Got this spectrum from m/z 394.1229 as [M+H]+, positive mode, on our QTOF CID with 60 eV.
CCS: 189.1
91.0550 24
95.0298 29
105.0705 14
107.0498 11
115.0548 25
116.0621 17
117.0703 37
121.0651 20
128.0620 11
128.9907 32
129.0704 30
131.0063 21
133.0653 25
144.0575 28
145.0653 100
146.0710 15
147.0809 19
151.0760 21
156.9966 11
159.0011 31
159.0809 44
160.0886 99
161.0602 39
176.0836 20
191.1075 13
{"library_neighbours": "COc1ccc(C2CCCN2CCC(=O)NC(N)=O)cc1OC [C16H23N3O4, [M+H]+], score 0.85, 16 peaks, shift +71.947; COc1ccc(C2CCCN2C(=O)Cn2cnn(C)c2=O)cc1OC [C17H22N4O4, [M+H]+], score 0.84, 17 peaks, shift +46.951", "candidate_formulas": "C12H28ClN3O5S2 (-0.7 ppm), C13H27Cl2FN3O3P (+1.3 ppm), C20H21ClFNO4 (+3.3 ppm), C19H16FN7S (-4.0 ppm), C22H20NO4P (+6.7 ppm); 147 CHNOPSFCl formulas within 10 ppm", "formula": "C20H21ClFNO4", "smiles": "COc1ccc(C2CCCN2C(=O)COc2ccc(F)cc2Cl)cc1OC"}
